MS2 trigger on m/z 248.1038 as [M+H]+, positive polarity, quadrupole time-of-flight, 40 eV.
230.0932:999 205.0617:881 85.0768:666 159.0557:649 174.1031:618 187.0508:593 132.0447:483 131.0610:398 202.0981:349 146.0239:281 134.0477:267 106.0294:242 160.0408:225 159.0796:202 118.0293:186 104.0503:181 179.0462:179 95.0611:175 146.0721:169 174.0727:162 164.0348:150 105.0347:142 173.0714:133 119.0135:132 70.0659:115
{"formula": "C12H13N3O3", "smiles": "O=C(O)c1cccc2nc(N3CCNCC3)oc12"}
